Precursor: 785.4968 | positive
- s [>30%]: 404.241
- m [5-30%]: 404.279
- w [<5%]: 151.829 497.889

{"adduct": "[2M+Na]+", "formula": "C22H31N5O", "instrument": "Bruker timsTOF Pro 2", "collision_energy": "40 eV", "ccs": "278.1"}
